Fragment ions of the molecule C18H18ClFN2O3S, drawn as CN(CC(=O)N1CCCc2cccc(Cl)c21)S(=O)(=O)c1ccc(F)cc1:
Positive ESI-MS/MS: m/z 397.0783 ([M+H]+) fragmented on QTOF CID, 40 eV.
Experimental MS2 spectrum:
95.030: 0.32 C6H4F+
123.036: 0.05
158.992: 1.00 C6H4FO2S+
202.034: 0.21 C8H9FNO2S+
